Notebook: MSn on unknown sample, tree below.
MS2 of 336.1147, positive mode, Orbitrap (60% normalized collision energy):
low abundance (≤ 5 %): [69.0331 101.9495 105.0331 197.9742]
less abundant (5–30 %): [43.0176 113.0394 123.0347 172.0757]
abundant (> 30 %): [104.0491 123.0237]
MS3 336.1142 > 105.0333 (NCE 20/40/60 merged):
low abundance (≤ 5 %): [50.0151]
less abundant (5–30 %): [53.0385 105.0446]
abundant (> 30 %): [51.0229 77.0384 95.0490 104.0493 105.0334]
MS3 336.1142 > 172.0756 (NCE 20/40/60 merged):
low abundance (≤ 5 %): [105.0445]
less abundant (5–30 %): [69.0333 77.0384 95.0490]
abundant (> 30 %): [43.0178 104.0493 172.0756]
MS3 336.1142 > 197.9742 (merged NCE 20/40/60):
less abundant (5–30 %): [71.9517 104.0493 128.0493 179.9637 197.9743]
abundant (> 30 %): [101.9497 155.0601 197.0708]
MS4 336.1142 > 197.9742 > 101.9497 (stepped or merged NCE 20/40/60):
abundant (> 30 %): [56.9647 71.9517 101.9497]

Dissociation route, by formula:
C19H15FN3O2+ -(C8H5FN2O)-> C11H10NO+
Anyone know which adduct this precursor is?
[M+H]+
Write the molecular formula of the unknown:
C19H14FN3O2
Give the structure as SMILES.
Cc1oc(-c2ccccc2)nc1Cc1noc(-c2cccc(F)c2)n1
